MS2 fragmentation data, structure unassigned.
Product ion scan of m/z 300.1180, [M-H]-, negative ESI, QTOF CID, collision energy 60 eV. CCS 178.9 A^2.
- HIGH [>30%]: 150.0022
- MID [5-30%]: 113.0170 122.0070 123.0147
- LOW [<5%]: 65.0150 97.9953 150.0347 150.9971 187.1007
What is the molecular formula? C16H19N3OS. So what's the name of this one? N-{4-[(1-methyl-1H-imidazol-2-yl)sulfanyl]phenyl}cyclopentanecarboxamide. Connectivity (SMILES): Cn1ccnc1Sc1ccc(NC(=O)C2CCCC2)cc1.
